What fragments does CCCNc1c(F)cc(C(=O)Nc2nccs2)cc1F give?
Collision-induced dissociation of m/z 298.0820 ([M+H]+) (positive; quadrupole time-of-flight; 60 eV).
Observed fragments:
#m/z	rel_int [%]
128.031	100
108.025	70
156.026	55
141.039	38
101.020	16
94.021	3
198.073	3
81.014	3
Ion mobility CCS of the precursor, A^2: 168.6
